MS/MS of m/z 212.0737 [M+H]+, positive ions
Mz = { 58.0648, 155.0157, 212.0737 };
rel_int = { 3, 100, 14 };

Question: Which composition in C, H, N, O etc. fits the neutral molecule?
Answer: C10H13NO2S
Question: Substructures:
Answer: carboxylic acid; tertiary amine; thiophene
Question: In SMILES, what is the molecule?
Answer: CC(C)N1Cc2cc(C(=O)O)sc2C1
Question: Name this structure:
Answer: 5-Isopropyl-5,6-dihydro-4H-thieno[2,3-c]pyrrole-2-carboxylic acid
Question: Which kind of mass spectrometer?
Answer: Orbitrap ID-X
Question: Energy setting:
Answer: NCE 20
